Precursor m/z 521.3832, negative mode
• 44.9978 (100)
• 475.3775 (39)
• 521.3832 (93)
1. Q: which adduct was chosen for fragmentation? [M+HCOO]-
2. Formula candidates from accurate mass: C28H54F2OS (-2.8 ppm), C30H52O4 (-3.3 ppm), C26H56N2OS2 (+3.3 ppm), C23H52N6O2S (-4.7 ppm); 12 CHNOPSFCl formulas within 5 ppm
3. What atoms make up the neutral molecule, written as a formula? C30H52O4
4. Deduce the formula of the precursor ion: C31H53O6-
5. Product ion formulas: 475.3775 C30H51O4-
6. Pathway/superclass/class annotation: Terpenoids; Triterpenoids
7. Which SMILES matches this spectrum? C(C=C(C)C)CC(C)(O)C1CCC2(C)C1C(O)CC1C3(C)CCC(O)C(C)(C)C3C(O)CC12C
8. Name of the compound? Protopanaxatriol
9. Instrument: Orbitrap ID-X
10. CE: stepped or merged NCE 15/20/60
